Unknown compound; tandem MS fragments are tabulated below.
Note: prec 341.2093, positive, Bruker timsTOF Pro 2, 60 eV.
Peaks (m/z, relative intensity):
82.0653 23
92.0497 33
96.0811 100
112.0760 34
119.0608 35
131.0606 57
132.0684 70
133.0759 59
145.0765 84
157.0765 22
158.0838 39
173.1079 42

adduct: [M+H]+
neutral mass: 340.2012
fragments: 145.0765 C9H9N2+; 133.0759 C8H9N2+; 132.0684 C8H8N2+; 131.0606 C8H7N2+; 96.0811 C6H10N+
formula: C18H24N6O
rdbe: 10
smiles: CCCn1c(CN2CCC(O)(Cn3ccnn3)C2)nc2ccccc21
name: 1-[(1-propyl-1H-1,3-benzodiazol-2-yl)methyl]-3-[(1H-1,2,3-triazol-1-yl)methyl]pyrrolidin-3-ol
